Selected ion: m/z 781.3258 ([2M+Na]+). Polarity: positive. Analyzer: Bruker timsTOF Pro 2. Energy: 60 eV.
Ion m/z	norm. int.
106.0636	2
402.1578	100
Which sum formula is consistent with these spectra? C17H25N5O3S
Deduced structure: CC(N)C1CCCCN1S(=O)(=O)c1ccc(OCc2ncnn2C)cc1
